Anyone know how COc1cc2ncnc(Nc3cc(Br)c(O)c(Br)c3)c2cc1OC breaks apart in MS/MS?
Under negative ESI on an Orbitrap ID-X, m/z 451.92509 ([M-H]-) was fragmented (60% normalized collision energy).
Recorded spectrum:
393.88187 / 4.9
341.95053 / 2.3
313.95560 / 11.9
234.02995 / 2.5
78.91830 / 100.0
